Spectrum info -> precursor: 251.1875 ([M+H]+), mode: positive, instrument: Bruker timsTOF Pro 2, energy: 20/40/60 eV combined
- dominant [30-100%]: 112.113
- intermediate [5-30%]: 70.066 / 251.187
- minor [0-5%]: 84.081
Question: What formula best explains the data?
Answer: C13H22N4O
Question: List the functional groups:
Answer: amide, tertiary amine, pyrrolidine, pyrazole
Question: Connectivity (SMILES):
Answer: CCCN1CCCC1C(=O)Nc1cc(C)nn1C
